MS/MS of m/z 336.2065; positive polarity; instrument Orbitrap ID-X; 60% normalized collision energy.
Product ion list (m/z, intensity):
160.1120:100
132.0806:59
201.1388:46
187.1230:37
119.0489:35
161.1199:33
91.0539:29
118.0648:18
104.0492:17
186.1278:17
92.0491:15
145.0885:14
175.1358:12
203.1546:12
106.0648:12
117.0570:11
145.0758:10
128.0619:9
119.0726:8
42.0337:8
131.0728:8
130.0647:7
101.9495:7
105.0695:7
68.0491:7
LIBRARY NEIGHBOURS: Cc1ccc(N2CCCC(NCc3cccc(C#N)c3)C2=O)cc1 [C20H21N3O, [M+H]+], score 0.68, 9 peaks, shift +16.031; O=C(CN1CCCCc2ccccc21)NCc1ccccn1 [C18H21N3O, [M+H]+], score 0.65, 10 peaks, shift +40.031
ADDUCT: [M+H]+
FORMULA: C21H25N3O
SMILES: c1ccc(C(=O)NN=C(C)c2ccc(N3CCCCC3)cc2)c(C)c1
